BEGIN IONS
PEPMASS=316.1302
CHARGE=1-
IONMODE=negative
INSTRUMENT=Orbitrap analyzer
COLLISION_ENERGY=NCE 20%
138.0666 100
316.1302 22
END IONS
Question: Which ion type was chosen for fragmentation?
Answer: [M-H]-
Question: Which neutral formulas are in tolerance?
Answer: C16H19N3O4 (-0.3 ppm), C14H21F2N3OS (+0.4 ppm), C9H25ClN5O3P (-2.8 ppm); 19 CHNOPSFCl formulas within 5 ppm
Question: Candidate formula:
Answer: C16H19N3O4
Question: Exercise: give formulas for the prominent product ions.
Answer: 138.0666 C6H8N3O-
Question: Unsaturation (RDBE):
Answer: 9
Question: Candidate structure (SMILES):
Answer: COc1ccc(CC(=O)NCc2nc(=O)cc(C)[nH]2)cc1OC
